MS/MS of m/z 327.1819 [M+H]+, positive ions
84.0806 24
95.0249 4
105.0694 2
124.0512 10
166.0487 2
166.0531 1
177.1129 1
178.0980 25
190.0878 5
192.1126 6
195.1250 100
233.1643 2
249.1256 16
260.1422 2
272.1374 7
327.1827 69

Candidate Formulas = C18H22N4O2 (+1.1 ppm), C10H26N6O4S (+3.1 ppm), C11H27N4O5P (+8.3 ppm), C14H18N10 (+9.3 ppm); 33 CHNOPSFCl formulas within 10 ppm
Formula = C18H22N4O2
Fragments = 195.1250 C9H15N4O+, 178.0980 C9H12N3O+, 124.0512 C5H6N3O+, 95.0249 C4H3N2O+, 84.0806 C5H10N+
Smiles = c1(C(=O)N2CCC(NC(=O)CCc3ccccc3)CC2)cc[nH]n1
Instrument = Bruker timsTOF Pro 2
Collision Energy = 20 eV
Ccs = 177.2
